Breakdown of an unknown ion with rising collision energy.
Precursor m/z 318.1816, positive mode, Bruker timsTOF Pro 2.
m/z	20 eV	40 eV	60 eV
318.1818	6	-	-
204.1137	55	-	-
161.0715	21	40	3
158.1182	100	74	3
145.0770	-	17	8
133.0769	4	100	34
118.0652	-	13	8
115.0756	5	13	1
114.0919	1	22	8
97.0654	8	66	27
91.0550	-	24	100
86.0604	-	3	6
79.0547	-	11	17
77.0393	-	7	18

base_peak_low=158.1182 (C8H16NO2+); base_peak_high=91.0550 (C7H7+)
What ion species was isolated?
[M+H]+
Main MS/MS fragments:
204.1137 C11H14N3O+; 161.0715 C9H9N2O+; 158.1182 C8H16NO2+; 145.0770 C9H9N2+; 133.0769 C8H9N2+; 115.0756 C6H11O2+; 114.0919 C6H12NO+; 97.0654 C6H9O+
Which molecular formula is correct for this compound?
C17H23N3O3
Structure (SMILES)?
Cc1cccc(-c2noc(CN(C)C3(CO)CCOCC3)n2)c1
